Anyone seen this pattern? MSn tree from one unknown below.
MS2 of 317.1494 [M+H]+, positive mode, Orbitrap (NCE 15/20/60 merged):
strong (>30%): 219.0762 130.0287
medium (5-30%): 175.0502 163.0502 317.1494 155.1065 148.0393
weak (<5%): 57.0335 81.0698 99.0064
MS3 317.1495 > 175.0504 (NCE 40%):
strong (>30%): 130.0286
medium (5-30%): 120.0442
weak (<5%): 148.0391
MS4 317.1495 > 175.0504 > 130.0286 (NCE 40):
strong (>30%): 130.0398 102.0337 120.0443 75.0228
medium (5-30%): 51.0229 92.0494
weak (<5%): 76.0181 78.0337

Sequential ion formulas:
C17H21N2O4+ -(C8H14O2)-> C9H7N2O2+ -(CH3NO)-> C8H4NO+
FORMULA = C17H20N2O4
SMILES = O=c1[nH]n(CC2COC3(CCCCC3)O2)c(=O)c2ccccc12
